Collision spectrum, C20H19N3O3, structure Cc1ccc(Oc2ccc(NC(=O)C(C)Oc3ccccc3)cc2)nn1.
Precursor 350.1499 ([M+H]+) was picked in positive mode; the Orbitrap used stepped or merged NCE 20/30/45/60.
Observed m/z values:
118.0646   8 = C8H8N+ / 119.0725   17 = C8H9N+ / 121.0644   15 = C8H9O+ / 146.0596   10 = C9H8NO+ / 147.0674   18 = C9H9NO+ / 187.0864   9 = C11H11N2O+ / 195.0652   9 / 201.0892   8 = C11H11N3O+ / 202.0973   21 = C11H12N3O+ / 228.1132   19 = C13H14N3O+ /
256.1081   36 = C14H14N3O2+ / 350.1501   100 = C20H20N3O3+
